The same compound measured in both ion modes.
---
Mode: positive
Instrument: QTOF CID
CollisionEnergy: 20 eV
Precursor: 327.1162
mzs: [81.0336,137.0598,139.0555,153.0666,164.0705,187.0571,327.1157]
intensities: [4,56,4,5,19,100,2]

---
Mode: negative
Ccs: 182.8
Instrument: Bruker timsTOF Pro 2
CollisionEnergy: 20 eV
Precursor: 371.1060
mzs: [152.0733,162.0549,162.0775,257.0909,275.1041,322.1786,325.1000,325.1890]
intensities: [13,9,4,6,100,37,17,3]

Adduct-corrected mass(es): 326.1089 from 327.1162 as [M+H]+; 326.1078 from 371.1060 as [M+HCOO]-.
1. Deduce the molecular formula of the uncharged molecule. C15H16F2N2O4
2. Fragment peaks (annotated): from the [M+HCOO]- precursor, 325.1000 C15H15F2N2O4-, 275.1041 C14H15N2O4-, 162.0549 C9H8NO2-
3. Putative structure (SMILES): COc1ccc(CNC(=O)NCc2ccco2)c(OC(F)F)c1
